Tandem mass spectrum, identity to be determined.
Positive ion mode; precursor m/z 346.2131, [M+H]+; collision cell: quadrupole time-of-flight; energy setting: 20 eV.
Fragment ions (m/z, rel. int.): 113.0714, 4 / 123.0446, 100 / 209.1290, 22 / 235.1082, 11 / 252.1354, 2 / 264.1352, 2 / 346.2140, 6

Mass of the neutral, [M+H]+ basis: 346.2131 - 1.0073 = 345.2058 Da
Exam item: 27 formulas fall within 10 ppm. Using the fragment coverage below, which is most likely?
C12H27N9OS -0.3 ppm, 100%
C19H27N3O3 +1.7 ppm, 100%
C17H32NO4P -3.1 ppm, 97%
C14H28ClN7O +4.2 ppm, 100%
C13H28N7O2P +4.7 ppm, 100%
Coverage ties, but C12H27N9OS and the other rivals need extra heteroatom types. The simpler C19H27N3O3 is right (+1.7 ppm; RDBE 8).
Formulas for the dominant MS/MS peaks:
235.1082 C12H15N2O3+, loss of C7H13N
209.1290 C11H17N2O2+, loss of C8H11NO
123.0446 C7H7O2+, loss of C12H21N3O
113.0714 C5H9N2O+, loss of C14H19NO2
Substructures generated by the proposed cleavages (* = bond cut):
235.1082 *C(=O)N1CCN(C(=O)c2cc(C)oc2C)CC1
209.1290 *N1CCN(C(=O)c2cc(C)oc2C)CC1
123.0446 *C(=O)c1cc(C)oc1C
Identified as rac-N-[(1R,2S)-2-cyclobutylcyclopropyl]-4-(2,5-dimethylfuran-3-carbonyl)piperazine-1-carboxamide (C19H27N3O3); SMILES: Cc1cc(C(=O)N2CCN(C(=O)NC3CC3C3CCC3)CC2)c(C)o1
